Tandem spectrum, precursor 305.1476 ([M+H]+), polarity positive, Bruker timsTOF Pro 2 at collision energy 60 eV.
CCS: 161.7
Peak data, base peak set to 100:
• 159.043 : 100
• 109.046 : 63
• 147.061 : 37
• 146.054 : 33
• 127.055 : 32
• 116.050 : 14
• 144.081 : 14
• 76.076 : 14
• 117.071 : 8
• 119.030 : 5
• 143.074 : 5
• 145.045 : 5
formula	C14H19F3N2O2
smiles	FC(F)(F)c1ccccc1CC(C)NC(=O)N(C)CCO
